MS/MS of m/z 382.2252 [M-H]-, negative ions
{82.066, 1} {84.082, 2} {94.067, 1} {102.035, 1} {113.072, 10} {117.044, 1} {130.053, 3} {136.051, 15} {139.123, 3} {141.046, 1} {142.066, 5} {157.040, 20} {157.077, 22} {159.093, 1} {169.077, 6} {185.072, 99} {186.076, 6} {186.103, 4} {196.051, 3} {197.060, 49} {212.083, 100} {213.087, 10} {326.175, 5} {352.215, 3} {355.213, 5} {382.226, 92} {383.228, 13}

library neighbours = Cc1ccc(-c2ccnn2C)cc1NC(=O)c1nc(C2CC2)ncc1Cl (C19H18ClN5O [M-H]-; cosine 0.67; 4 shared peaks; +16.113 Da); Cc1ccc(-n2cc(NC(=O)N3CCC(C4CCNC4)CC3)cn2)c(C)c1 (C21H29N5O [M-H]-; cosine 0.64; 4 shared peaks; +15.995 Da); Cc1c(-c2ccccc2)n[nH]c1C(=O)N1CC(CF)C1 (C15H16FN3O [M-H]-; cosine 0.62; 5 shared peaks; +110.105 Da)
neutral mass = 383.2321
candidate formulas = C21H29N5O2 (+0.9 ppm), C13H33N7O4S (+2.6 ppm), C20H34ClN3O2 (-3.9 ppm), C15H31F2N5O4 (-5.0 ppm); 34 CHNOPSFCl formulas within 10 ppm
formula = C21H29N5O2
fragments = 212.083 C12H10N3O-, 185.072 C11H9N2O-, 157.077 C10H9N2-
rdbe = 10
smiles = CCc1c(NC(=O)N2CCN(CC)C3(CCOC3)C2)cnn1-c1ccccc1
instrument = Bruker timsTOF Pro 2
collision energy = 40 eV
ccs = 202.2
